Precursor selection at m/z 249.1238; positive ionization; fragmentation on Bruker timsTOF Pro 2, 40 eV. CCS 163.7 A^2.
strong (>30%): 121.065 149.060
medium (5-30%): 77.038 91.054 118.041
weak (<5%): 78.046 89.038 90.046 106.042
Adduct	[M+H]+
Formula	C13H16N2O3
Smiles	COC(=O)c1ccc(CN2CCNC(=O)C2)cc1
